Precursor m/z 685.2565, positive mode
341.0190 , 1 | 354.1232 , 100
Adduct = [2M+Na]+
Neutral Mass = 331.1332
Formula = C17H18FN3O3
Instrument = Bruker timsTOF Pro 2
Collision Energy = 40 eV
Ccs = 238.8
